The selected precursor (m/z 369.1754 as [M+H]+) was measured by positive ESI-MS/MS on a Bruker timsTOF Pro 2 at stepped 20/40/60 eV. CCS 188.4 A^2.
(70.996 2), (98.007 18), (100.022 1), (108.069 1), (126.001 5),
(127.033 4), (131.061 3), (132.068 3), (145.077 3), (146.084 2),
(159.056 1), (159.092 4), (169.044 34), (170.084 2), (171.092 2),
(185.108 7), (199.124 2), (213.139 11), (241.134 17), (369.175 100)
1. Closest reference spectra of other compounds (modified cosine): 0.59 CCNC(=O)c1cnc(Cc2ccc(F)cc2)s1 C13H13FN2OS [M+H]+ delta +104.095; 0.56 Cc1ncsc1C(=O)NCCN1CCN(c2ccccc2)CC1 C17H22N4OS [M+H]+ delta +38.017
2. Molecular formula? C20H24N4OS
3. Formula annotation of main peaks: 241.134 C15H17N2O+; 213.139 C14H17N2+; 185.108 C12H13N2+; 169.044 C7H9N2OS+; 98.007 C4H4NS+
4. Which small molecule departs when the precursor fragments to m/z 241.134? C5H8N2S
5. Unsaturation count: 11
6. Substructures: amide; benzene ring; imidazole; thiazole
7. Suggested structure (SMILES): CN(Cc1cscn1)C(=O)Cn1c(C2CCCCC2)nc2ccccc21
